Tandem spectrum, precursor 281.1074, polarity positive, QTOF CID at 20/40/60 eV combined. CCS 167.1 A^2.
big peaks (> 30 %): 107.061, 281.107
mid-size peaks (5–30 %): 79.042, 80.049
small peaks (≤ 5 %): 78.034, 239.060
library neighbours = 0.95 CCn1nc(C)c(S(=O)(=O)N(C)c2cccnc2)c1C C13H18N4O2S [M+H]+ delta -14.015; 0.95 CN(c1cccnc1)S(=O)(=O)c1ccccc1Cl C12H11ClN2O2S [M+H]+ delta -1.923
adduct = [M+H]+
candidate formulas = C12H22ClO3P (+2.2 ppm), C12H16N4O2S (+2.6 ppm), C17H13FN2O (-3.8 ppm), C9H15ClF2N6 (-4.8 ppm), C14H14F2N2O2 (-7.9 ppm); 29 CHNOPSFCl formulas within 10 ppm
formula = C12H16N4O2S
fragments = 107.061 C6H7N2+; 80.049 C5H6N+; 79.042 C5H5N+
name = N-methyl-1-(propan-2-yl)-N-(pyridin-3-yl)-1H-pyrazole-4-sulfonamide
smiles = CC(C)n1cc(S(=O)(=O)N(C)c2cccnc2)cn1
